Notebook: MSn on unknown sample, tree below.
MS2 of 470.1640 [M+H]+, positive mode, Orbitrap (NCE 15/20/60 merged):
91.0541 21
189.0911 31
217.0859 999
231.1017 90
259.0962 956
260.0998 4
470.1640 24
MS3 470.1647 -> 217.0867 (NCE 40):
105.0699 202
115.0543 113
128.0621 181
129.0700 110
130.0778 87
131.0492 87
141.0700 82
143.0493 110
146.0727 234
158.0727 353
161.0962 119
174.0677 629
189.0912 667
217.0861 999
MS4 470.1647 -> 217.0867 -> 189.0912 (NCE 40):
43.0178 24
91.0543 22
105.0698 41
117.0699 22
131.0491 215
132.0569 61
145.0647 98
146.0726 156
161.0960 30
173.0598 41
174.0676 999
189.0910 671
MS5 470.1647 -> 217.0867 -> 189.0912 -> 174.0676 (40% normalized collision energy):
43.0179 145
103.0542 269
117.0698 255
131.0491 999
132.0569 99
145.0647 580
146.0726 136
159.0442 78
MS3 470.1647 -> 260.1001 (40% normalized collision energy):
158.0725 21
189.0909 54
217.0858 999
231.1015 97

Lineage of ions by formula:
C25H28NO6S+ -(C12H15NO3S)-> C13H13O3+ -(CO)-> C12H13O2+ -(CH3)-> C11H10O2+
Elemental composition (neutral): C25H27NO6S
Putative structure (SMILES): COc1ccc2c(C)c(CCC(=O)NC(CSCc3ccccc3)C(=O)O)c(=O)oc2c1C
Proposed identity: EiM07-20368
